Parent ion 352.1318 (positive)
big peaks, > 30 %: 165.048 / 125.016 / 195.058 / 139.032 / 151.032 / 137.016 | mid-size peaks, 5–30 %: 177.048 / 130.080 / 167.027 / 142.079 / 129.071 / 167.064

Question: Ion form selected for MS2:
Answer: [M+H]+
Question: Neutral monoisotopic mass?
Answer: 351.1237
Question: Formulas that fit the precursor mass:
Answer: C18H22ClNO4 (+2.2 ppm), C24H17NO2 (-4.0 ppm), C14H26NO5PS (-6.9 ppm); 75 CHNOPSFCl formulas within 10 ppm
Question: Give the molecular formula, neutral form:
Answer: C18H22ClNO4
Question: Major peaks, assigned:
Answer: 195.058 C11H12ClO+; 165.048 C10H10Cl+; 125.016 C7H6Cl+
Question: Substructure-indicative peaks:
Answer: 125.016 = chlorobenzyl
Question: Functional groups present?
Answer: carboxylic acid, amide, benzene ring, pyrrolidine, aryl chloride
Question: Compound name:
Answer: 1-[4-(4-chlorophenyl)oxane-4-carbonyl]-3-methylpyrrolidine-3-carboxylic acid
Question: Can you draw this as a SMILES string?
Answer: CC1(C(=O)O)CCN(C(=O)C2(c3ccc(Cl)cc3)CCOCC2)C1
Question: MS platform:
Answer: Bruker timsTOF Pro 2
Question: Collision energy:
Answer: 40 eV
Question: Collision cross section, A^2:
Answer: 176.2
